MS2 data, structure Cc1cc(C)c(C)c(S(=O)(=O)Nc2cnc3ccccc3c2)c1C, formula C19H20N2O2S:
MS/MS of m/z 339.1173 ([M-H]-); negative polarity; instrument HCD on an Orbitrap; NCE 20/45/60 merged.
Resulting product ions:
s [over 30%]: 142.053	339.117
m [5 to 30%]: 141.045	143.061	275.155
w [up to 5%]: 206.015
